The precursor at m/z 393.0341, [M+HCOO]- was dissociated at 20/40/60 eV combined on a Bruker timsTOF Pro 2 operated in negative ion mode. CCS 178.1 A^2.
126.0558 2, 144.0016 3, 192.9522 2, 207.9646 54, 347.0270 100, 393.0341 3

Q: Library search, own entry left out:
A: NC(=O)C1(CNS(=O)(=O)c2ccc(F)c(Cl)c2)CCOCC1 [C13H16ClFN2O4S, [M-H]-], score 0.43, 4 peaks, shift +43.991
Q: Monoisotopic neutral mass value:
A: 348.0347
Q: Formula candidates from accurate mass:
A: C11H13N2O9P (+0.1 ppm), C12H11F6O3P (+2.6 ppm), C13H14ClFN2O4S (+3.5 ppm), C18H8N2O6 (-6.7 ppm), C16H13ClN2O3S (+6.8 ppm); 138 CHNOPSFCl formulas within 10 ppm
Q: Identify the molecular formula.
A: C13H14ClFN2O4S
Q: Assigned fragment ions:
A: 347.0270 C13H13ClFN2O4S-, 207.9646 C6H4ClFNO2S-
Q: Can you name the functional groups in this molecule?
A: lactam; alcohol; sulfonamide; benzene ring; aryl fluoride; aryl chloride
Q: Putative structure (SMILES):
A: O=C1NCC(O)CC12CN(S(=O)(=O)c1ccc(F)c(Cl)c1)C2
